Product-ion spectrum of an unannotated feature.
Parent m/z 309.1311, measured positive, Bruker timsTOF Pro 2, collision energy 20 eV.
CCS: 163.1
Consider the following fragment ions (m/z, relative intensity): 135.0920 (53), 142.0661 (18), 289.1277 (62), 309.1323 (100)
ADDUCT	[M+H-CH3OH]+
PRECURSOR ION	C15H16F3N4+
NEUTRAL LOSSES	FH (hydrogen fluoride) to 289.1277
FORMULA	C16H19F3N4O
SMILES	COC1(c2nccn2C)CCN(c2ccc(C(F)(F)F)cn2)CC1
